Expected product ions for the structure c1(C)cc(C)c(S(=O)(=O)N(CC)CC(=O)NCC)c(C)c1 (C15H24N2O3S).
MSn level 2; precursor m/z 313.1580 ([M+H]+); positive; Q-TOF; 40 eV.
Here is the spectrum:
119.087 1.00 = C9H11+; 91.055 0.24; 117.071 0.08 = C9H9+; 122.028 0.06 = C3H8NO2S+; 104.063 0.05 = C8H8+; 103.055 0.04 = C8H7+; 77.039 0.03 = C6H5+; 165.070 0.03; 115.055 0.02; 93.070 0.02
Ion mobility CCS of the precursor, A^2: 169.9
